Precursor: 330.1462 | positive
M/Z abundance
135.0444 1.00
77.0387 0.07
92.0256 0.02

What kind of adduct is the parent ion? [M+H]+. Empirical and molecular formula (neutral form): C17H19N3O4. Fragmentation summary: 135.0444 C8H7O2+; 77.0387 C6H5+. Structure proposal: COc1ccccc1C(=O)N1CCCCC1c1[nH]ncc1C(=O)O. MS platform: Bruker timsTOF Pro 2. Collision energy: 40 eV.
